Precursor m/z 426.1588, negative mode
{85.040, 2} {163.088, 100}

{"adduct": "[M+HCOO]-", "formula": "C20H20FN5O2", "fragments": "163.088 C9H11N2O-", "rdbe": "13", "smiles": "O=C(NCCNC(=O)c1ccccc1)NCc1ccc(-n2ccnc2)c(F)c1", "name": "N-{2-[({[3-fluoro-4-(1H-imidazol-1-yl)phenyl]methyl}carbamoyl)amino]ethyl}benzamide", "instrument": "Bruker timsTOF Pro 2", "collision_energy": "40 eV", "ccs": "215.1"}
